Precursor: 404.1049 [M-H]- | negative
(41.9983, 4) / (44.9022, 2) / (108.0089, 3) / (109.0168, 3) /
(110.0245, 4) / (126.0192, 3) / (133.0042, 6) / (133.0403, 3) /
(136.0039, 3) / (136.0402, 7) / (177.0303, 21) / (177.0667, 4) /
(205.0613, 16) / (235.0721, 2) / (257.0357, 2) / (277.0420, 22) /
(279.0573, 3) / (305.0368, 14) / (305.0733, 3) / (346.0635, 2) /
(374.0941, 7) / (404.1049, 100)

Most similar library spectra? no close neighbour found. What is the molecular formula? C19H17F2N3O5. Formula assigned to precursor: C19H16F2N3O5-. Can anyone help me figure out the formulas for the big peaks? 374.0941 C18H14F2N3O4-, 205.0613 C10H9N2O3-, 177.0303 C8H5N2O3-. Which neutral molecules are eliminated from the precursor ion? CH2O (formaldehyde) to 374.0941. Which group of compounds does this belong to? Organoheterocyclic compounds > Pyridines and derivatives > Pyridinecarboxylic acids and derivatives. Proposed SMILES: CC1COC2Cn3cc(C(=O)NCc4ccc(F)cc4F)c(=O)c(O)c3C(=O)N12. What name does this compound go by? Cabotegravir. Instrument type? Orbitrap ID-X, MSn scans merged into one pseudo-MS2. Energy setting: NCE 20/40/45/60 merged.
